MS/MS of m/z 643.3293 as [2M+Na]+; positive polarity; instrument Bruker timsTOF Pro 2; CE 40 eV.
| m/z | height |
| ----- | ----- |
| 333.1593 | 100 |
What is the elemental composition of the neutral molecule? C16H23FN2O3. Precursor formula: C32H46F2N4NaO6+. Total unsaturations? 6.
